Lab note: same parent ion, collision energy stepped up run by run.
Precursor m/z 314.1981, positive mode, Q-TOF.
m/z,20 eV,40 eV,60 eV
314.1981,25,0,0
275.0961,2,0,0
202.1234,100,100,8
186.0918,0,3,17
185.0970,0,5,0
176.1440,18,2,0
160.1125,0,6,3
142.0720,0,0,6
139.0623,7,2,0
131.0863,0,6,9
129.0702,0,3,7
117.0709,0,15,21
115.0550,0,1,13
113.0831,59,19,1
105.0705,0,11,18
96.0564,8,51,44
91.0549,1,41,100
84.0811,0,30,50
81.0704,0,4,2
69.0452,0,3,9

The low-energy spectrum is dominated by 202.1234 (C13H16NO+), the high-energy spectrum by 91.0549 (C7H7+).
Adduct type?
[M+H]+
Formula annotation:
C17H23N5O
In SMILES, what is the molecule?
Cn1cnc(CNC(=O)N2CCCC2(C)Cc2ccccc2)n1
